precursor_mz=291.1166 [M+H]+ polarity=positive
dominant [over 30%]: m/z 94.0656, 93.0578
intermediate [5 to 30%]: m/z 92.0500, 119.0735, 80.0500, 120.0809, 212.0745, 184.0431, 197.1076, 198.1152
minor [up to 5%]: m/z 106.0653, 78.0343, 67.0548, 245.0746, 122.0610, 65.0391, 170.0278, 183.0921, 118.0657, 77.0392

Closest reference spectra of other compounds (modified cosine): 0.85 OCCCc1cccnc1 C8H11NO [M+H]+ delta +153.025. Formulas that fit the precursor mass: C15H18N2O2S (+1.5 ppm), C12H19FN2O3S (-2.5 ppm), C10H13F3N6O (-3.3 ppm); 38 CHNOPSFCl formulas within 10 ppm. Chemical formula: C15H18N2O2S. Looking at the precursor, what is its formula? C15H19N2O2S+. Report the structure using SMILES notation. N(C)(Cc1cccnc1)c1ccc(S(=O)(=O)CC)cc1. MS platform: Bruker timsTOF Pro 2. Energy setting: 40 eV. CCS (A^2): 166.8.
